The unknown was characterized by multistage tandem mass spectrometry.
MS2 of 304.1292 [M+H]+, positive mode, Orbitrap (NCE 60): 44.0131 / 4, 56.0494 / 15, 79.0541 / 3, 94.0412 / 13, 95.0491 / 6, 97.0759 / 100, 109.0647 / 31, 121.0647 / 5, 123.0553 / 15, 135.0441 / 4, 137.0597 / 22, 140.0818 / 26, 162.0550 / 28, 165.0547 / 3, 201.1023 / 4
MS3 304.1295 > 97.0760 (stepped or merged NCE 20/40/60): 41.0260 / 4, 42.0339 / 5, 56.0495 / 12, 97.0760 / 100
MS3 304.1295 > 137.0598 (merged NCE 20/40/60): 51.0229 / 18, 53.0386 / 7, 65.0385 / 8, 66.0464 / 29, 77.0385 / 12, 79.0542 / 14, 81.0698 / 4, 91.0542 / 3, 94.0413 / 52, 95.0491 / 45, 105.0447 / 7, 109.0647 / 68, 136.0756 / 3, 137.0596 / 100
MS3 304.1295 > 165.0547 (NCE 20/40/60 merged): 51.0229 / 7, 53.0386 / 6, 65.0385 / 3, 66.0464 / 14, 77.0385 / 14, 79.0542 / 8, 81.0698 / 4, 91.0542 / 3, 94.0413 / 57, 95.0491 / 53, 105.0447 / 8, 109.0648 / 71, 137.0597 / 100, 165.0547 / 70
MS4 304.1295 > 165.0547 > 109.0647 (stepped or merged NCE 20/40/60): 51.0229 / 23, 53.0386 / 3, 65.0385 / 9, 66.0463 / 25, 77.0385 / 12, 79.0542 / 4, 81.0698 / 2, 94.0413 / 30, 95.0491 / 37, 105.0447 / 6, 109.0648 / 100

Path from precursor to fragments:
C15H18N3O4+ -(C10H9NO4)-> C5H9N2+
C15H18N3O4+ -(C7H9N3O2)-> C8H9O2+
C15H18N3O4+ -(C6H9N3O)-> C9H9O3+ -(C2O2)-> C7H9O+
1. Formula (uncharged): C15H17N3O4
2. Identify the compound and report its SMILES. COc1ccc(C(NC(=O)c2cc(C)nn2C)C(=O)O)cc1
